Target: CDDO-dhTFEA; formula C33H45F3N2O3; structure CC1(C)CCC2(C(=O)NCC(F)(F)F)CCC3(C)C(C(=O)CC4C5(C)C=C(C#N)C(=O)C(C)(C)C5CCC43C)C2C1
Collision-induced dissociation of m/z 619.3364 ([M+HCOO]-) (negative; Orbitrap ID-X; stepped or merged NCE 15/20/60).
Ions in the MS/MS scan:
strong (>30%): 573.3292
medium (5-30%): 146.0607 432.2895 446.3048 543.2827
weak (<5%): 172.0762 241.1590 416.2589 418.2740 557.3007
